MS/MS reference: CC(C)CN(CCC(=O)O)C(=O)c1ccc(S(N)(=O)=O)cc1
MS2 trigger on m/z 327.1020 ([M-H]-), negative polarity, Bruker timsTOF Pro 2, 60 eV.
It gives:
M/Z,Height,label
61.981,22,
76.030,23,
79.981,999,H2NO2S-
139.994,223,C6H4O2S-
156.012,521,C6H6NO2S-
CCS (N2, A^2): 170.2
